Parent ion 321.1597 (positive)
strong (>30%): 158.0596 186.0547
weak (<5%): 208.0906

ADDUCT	[M+H]+
CANDIDATE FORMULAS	C20H20N2O2 (-0.2 ppm), C12H22ClFN6O (-1.1 ppm), C9H23ClF2N6O2 (-4.6 ppm), C13H17FN8O (+4.6 ppm); 18 CHNOPSFCl formulas within 5 ppm
FORMULA	C20H20N2O2
FRAGMENTS	186.0547 C11H8NO2+, 158.0596 C10H8NO+
SMILES	Cc1cc(C)c(NC(=O)COc2cccc3cccnc23)c(C)c1
INSTRUMENT	Orbitrap ID-X
COLLISION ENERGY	NCE 30%
